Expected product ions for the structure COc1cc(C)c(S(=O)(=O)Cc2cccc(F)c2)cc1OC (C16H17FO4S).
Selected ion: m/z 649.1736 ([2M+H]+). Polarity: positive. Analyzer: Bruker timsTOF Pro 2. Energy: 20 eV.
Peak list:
high [above 30% of base peak] | 325.090 [C16H18FO4S+]
mid [5-30%] | 199.043
low [below 5%] | 109.045 [C7H6F+]; 151.075 [C9H11O2+]; 165.091
Collision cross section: 235.0
